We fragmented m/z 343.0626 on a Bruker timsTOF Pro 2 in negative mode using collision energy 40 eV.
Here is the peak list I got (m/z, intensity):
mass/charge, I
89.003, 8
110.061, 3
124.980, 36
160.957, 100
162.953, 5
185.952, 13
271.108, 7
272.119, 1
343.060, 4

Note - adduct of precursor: [M-H]-
neutral_monoisotopic_mass: 344.0694
Formula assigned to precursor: C15H17Cl2N2O3-
Which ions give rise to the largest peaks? 185.952 C7H2Cl2NO-; 160.957 C6H3Cl2O-; 124.980 C6H2ClO-
Annotation, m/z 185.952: C7H2Cl2NO-
Which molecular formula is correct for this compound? C15H18Cl2N2O3
How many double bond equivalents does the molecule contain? 7
Groups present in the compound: amide, phenol, benzene ring, piperidine, aryl chloride
Annotated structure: CN(C)C(=O)C1CCCN(C(=O)c2c(O)cc(Cl)cc2Cl)C1
